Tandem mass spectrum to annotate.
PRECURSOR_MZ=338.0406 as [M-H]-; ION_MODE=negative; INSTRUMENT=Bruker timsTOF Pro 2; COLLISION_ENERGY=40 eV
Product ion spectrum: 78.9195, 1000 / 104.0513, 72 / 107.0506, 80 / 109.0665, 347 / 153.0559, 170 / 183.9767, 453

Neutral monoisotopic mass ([M-H]-): 338.0406 + 1.0073 = 339.0479 Da
Allowing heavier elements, C15H18BrNO3 fits at +2.6 ppm (RDBE 7).
Given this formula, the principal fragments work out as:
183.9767 C7H7BrN-, loss of C8H10O3
153.0559 C8H9O3-, loss of C7H8BrN
109.0665 C7H9O-, loss of C8H8BrNO2
107.0506 C7H7O-, loss of C8H10BrNO2
78.9195 Br-, loss of C15H17NO3; bromide
Product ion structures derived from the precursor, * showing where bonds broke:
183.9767 *Nc1ccc(C)cc1Br
153.0559 *C(=O)CC1(C(=O)O)CCCC1
Structure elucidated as Cc1ccc(NC(=O)CC2(C(=O)O)CCCC2)c(Br)c1; its formula is C15H18BrNO3.
